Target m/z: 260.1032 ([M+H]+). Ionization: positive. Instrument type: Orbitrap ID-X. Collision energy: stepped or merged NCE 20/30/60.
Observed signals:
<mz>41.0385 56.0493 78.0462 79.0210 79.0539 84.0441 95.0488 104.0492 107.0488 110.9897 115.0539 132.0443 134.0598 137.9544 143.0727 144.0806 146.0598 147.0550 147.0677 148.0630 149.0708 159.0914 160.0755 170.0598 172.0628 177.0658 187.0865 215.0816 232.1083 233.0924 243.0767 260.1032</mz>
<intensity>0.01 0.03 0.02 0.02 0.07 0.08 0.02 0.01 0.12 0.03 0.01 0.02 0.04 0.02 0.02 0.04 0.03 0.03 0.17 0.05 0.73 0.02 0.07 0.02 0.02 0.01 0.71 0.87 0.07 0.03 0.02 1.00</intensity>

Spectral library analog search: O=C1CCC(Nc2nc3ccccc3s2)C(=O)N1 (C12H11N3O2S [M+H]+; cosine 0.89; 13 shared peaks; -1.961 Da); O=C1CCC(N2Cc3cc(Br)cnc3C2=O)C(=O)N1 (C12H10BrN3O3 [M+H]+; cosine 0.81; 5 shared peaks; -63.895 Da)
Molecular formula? C13H13N3O3
Molecular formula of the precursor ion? C13H14N3O3+
From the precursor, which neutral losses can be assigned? CO (carbon monoxide) to 232.1083; CH3NO (formamide (or NH3 + CO)) to 215.0816
Structure, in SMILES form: Cc1ccc2oc(NC3CCC(=O)NC3=O)nc2c1
